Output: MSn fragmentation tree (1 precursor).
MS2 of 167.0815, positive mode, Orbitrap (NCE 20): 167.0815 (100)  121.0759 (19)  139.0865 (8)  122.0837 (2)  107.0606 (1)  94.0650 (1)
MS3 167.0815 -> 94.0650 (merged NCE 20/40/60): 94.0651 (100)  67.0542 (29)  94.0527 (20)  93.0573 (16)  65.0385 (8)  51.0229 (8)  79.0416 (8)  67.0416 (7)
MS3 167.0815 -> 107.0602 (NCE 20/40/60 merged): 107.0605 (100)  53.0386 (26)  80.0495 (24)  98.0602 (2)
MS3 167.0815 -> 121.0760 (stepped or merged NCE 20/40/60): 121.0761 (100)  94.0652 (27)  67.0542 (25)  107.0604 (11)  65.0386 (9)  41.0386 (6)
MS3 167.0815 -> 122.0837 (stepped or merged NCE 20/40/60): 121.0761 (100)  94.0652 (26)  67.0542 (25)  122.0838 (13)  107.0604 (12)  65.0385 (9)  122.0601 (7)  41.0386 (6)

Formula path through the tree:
C8H11N2O2+ -(C2H4O2)-> C6H7N2+
C8H11N2O2+ -(CH2O2)-> C7H9N2+
C8H11N2O2+ -(CHO2)-> C7H10N2+
How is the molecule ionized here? [M+H]+. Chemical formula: C8H10N2O2. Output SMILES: CC(C)(C(=O)O)c1cncnc1.
